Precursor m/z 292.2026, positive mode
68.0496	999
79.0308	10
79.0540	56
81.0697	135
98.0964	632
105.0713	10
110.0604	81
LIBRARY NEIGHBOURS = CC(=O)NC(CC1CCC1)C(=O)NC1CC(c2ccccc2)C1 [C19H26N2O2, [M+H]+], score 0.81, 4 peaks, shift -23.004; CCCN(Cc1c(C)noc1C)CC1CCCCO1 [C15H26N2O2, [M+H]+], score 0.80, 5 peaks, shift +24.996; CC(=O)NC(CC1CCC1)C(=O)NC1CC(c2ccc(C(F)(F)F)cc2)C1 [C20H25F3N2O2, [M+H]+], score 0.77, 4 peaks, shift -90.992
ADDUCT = [M+H]+
FORMULA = C16H25N3O2
PRECURSOR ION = C16H26N3O2+
SMILES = C=CCNC(=O)C1(NCc2c(C)noc2C)CCCCC1
NAME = 1-{[(3,5-dimethyl-1,2-oxazol-4-yl)methyl]amino}-N-(prop-2-en-1-yl)cyclohexane-1-carboxamide
INSTRUMENT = Bruker timsTOF Pro 2
COLLISION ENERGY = 60 eV
CCS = 172.6
